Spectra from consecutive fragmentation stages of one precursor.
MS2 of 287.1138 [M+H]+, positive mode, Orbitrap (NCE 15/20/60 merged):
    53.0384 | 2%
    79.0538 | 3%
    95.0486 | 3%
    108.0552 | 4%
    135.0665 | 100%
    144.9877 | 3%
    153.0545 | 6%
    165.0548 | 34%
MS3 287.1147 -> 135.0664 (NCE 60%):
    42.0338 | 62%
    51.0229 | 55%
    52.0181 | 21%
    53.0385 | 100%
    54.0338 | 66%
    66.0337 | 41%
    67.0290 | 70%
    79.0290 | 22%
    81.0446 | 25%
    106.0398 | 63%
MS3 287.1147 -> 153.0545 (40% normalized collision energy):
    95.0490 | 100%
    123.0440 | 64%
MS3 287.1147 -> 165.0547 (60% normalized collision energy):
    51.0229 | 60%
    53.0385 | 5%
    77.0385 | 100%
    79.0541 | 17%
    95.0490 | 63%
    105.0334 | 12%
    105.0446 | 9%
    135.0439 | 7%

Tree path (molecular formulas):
C14H15N4O3+ -(C8H8O3)-> C6H7N4+
C14H15N4O3+ -(C6H6N4)-> C8H9O3+
C14H15N4O3+ -(C5H6N4)-> C9H9O3+
Formula: C14H14N4O3
Smiles: COc1cc2c(cc1CNc1n[nH]c(C)c1C#N)OCO2
